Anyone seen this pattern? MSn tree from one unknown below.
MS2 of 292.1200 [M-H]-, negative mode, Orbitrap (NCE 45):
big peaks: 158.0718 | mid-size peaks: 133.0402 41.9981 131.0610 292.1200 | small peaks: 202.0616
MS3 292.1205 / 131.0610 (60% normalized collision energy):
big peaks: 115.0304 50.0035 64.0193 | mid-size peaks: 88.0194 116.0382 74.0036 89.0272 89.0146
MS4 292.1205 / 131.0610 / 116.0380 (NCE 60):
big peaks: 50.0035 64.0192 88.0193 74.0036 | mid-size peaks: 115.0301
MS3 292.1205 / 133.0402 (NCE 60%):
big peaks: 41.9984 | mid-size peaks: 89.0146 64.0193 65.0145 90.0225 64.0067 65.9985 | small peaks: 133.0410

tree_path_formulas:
C16H14N5O-, minus C9H9N3 gives C7H5N2O-
Formula	C16H15N5O
Smiles	Cc1cc(NC(=O)c2cncc(-c3cnn(C)c3)c2)ccn1
